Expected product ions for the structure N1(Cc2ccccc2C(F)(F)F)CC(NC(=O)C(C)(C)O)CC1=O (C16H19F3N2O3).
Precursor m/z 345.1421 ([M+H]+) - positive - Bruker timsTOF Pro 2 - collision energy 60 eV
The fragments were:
moz: 87.0247; rel: 197
moz: 109.0458; rel: 445
moz: 116.0507; rel: 129
moz: 119.0301; rel: 31
moz: 127.0549; rel: 33
moz: 134.0416; rel: 116
moz: 136.0569; rel: 343
moz: 139.0366; rel: 44
moz: 141.0526; rel: 28
moz: 147.0617; rel: 31
moz: 148.0569; rel: 21
moz: 154.0474; rel: 158
moz: 154.0657; rel: 90
moz: 155.0734; rel: 60
moz: 157.0773; rel: 44
moz: 159.0427; rel: 999
moz: 166.0473; rel: 23
moz: 174.0729; rel: 103
moz: 182.0608; rel: 40
moz: 194.0788; rel: 309
CCS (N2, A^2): 173.2
